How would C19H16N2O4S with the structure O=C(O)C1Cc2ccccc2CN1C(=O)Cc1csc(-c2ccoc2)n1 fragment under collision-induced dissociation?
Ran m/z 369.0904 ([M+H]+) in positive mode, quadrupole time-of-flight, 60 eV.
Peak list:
peakList = {
    70.996: 18,
    94.030: (15, "C5H4NO+"),
    103.055: (4, "C8H7+"),
    105.071: (7, "C8H9+"),
    109.011: 2,
    115.055: (12, "C9H7+"),
    117.058: (16, "C8H7N+"),
    130.066: (83, "C9H8N+"),
    132.082: (100, "C9H10N+"),
    136.023: (2, "C7H6NS+"),
    164.017: (61, "C8H6NOS+")
}
